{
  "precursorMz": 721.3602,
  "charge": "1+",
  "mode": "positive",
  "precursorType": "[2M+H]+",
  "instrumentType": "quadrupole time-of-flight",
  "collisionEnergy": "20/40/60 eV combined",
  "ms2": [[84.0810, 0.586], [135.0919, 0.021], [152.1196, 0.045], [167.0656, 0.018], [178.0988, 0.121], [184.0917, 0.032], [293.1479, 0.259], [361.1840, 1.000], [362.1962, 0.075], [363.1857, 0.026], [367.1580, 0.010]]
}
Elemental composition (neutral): C19H22F2N4O. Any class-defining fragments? 84.0810 = tetrahydropyridinium (piperidine type). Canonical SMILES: O=C(NCC1(c2ccc(F)cc2F)CC1)N1CCCCC1c1cn[nH]c1.
